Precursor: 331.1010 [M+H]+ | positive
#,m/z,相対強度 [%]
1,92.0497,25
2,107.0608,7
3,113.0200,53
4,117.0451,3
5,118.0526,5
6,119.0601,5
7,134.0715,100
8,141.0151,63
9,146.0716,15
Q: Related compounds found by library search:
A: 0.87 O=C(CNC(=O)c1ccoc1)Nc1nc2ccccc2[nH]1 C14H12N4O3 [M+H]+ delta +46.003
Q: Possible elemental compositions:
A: C11H10N10O3 (0.0 ppm), C16H12F2N4O2 (+2.7 ppm), C16H20F2OS2 (+4.1 ppm), C10H15ClN8O3 (-5.6 ppm), C11H18F3N2O4P (-5.8 ppm); 74 CHNOPSFCl formulas within 10 ppm
Q: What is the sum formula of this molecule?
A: C16H12F2N4O2
Q: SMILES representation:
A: O=C(CNC(=O)c1cc(F)cc(F)c1)Nc1nc2ccccc2[nH]1
Q: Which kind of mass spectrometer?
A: Bruker timsTOF Pro 2
Q: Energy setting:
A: 60 eV
Q: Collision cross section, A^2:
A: 179.4
